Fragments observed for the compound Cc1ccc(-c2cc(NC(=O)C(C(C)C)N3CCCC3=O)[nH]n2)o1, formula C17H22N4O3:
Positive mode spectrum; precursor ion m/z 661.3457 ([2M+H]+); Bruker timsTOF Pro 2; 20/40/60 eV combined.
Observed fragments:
strong (>30%): 140.1076 331.1764 168.1028
medium (5-30%): 313.1667
